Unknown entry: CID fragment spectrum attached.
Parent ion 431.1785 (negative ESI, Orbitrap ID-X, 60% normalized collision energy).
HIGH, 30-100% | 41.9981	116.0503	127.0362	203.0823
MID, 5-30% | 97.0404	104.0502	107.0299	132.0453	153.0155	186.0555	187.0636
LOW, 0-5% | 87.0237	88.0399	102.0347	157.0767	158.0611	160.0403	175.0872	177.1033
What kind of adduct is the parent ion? [M-H]-. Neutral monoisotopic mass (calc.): 432.1861. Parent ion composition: C23H25F2N2O4-. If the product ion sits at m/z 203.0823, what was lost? C12H14F2O2. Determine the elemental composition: C23H26F2N2O4. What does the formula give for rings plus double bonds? 11. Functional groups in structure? ester; amide; benzene ring; aryl fluoride. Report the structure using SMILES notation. CC(NC(=O)Cc1cc(F)cc(F)c1)C(=O)NC(C(=O)OC(C)(C)C)c1ccccc1. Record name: dapt.
